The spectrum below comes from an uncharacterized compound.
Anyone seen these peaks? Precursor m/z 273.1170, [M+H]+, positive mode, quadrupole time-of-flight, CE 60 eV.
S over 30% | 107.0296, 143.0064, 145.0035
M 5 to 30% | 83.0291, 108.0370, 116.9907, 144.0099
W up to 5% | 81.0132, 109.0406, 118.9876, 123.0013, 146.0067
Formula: C13H18ClFN2O
Smiles: CC(C)(C)C(NCc1cc(Cl)ccc1F)C(N)=O
